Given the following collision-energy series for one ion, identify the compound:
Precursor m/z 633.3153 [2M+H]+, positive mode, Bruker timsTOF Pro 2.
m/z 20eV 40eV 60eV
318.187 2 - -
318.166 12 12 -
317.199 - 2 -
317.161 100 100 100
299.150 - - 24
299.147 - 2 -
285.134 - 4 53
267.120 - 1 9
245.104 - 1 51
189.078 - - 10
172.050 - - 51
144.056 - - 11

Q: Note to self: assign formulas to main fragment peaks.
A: 317.161 C16H21N4O3+, 299.150 C16H19N4O2+, 285.134 C15H17N4O2+, 245.104 C12H13N4O2+, 189.078 C9H9N4O+, 172.050 C9H6N3O+, 144.056 C8H6N3+
Q: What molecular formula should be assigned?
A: C16H20N4O3
Q: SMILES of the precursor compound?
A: COC1CN(C(=O)c2ccnc(-c3ncc[nH]3)c2)C(C)(CO)C1
Q: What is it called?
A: {1-[2-(1H-imidazol-2-yl)pyridine-4-carbonyl]-4-methoxy-2-methylpyrrolidin-2-yl}methanol
